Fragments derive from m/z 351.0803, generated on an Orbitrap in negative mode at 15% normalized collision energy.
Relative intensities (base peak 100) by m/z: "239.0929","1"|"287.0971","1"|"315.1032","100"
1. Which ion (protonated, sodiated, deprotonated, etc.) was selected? [M+Cl]-
2. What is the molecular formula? C14H16N6OS
3. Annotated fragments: 315.1032 C14H15N6OS-
4. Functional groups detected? amide; thioether; pyridine
5. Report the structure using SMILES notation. C(=O)(Nc1ccn2nnnc2c1)C(CCSC)n1cccc1
